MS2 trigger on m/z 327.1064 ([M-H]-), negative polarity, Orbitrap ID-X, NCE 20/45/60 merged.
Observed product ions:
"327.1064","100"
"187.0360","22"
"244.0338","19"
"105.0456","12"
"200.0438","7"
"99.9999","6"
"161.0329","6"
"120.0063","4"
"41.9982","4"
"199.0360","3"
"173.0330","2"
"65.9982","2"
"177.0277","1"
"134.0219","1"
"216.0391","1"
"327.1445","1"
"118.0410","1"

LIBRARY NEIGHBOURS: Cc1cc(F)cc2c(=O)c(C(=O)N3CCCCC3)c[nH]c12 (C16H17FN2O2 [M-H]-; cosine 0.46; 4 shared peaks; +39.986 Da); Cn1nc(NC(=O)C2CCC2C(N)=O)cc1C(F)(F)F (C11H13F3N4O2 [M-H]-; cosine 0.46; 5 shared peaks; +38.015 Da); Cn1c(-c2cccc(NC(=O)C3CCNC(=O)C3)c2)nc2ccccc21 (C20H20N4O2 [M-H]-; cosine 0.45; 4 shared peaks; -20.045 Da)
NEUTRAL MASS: 328.1147
CANDIDATE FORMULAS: C19H18ClFN2 (-1.8 ppm), C14H15F3N4O2 (-3.2 ppm), C14H27Cl2O2P (+3.4 ppm), C10H21ClN4O6 (-3.9 ppm); 30 CHNOPSFCl formulas within 5 ppm
FORMULA: C14H15F3N4O2
FRAGMENTS: 161.0329 C6H4F3N2-; 105.0456 C6H5N2-; 41.9982 CNO-
SMILES: Cc1nc(C(=O)Nc2cc(C(C)(C)C)no2)cc(C(F)(F)F)n1
